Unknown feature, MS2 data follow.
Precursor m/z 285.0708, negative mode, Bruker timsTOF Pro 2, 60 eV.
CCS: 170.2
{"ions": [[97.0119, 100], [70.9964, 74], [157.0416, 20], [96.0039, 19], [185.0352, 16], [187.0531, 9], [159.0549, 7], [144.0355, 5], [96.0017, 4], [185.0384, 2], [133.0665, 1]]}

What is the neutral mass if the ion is [M-H]-? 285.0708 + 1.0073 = 286.0781 Da.
formula_candidates=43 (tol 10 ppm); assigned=C15H14N2O2S; error=+1.7 ppm; rdbe=10
Main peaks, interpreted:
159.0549 C9H7N2O-, loss of C6H6OS
157.0416 C9H5N2O-, loss of C6H8OS
97.0119 C5H5S-, loss of C10H8N2O2
96.0039 C5H4S-, loss of C10H9N2O2
Fragment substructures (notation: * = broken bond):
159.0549 *Nc1ccc2c(c1)CCC(=O)N2
97.0119 *c1sccc1C
96.0039 *c1sccc1C
Match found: C15H14N2O2S / Cc1ccsc1C(=O)Nc1ccc2c(c1)CCC(=O)N2
